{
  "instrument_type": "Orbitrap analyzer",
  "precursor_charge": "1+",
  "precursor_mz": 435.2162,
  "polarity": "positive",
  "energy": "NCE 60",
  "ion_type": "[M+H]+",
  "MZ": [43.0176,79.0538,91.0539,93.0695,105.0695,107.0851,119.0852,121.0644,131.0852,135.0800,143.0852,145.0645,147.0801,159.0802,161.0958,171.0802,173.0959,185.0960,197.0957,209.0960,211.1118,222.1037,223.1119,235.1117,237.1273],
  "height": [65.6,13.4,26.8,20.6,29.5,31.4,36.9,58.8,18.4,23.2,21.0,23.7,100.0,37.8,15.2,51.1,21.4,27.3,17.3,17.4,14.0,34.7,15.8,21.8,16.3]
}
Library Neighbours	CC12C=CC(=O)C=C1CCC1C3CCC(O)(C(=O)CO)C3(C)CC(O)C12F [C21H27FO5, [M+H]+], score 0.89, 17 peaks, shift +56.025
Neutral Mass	434.2105
Formula	C24H31FO6
Groups	ester; ketone; alcohol; steroid-type tetracycle
Smiles	CC(=O)OCC(=O)C1(O)C(C)CC2C3CCC4=CC(=O)C=CC4(C)C3(F)C(O)CC21C
Name	Dexamethasone acetate
